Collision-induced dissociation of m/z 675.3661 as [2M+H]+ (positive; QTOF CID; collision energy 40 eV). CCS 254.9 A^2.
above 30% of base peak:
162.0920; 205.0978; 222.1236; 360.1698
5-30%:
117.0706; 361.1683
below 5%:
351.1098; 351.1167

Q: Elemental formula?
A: C20H23N3O2
Q: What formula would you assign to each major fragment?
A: 222.1236 C11H16N3O2+; 205.0978 C11H13N2O2+; 162.0920 C10H12NO+
Q: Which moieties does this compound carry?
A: amide, urea, benzene ring
Q: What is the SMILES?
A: CC(=O)Nc1cccc(C(C)NC(=O)NC2CCc3ccccc32)c1
